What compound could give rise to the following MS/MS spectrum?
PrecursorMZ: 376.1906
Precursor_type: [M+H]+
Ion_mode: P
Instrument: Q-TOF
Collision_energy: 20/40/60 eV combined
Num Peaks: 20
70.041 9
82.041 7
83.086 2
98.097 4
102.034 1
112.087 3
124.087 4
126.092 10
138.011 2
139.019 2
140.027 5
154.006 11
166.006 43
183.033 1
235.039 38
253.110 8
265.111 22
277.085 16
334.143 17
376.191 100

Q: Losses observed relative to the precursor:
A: C3H6 (propene) to 334.143
Q: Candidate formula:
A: C19H26ClN5O
Q: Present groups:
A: amide; aniline nitrogen; benzene ring; piperidine; aryl chloride
Q: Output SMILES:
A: c1(Cl)cc(NCc2ncnn2C(C)C)ccc1C(=O)N1CCCCC1C
